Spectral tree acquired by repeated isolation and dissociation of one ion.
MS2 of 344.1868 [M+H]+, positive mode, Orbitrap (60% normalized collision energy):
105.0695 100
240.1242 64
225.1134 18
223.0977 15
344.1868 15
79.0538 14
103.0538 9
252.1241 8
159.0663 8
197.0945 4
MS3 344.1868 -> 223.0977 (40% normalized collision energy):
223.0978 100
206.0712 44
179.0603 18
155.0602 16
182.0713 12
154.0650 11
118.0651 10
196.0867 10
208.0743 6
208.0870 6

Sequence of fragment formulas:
C21H22N5+ -(C8H11N)-> C13H11N4+
Which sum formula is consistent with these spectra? C21H21N5. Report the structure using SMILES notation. Cc1nnc(NCCc2ccccc2)c2nn(-c3ccccc3)c(C)c12.
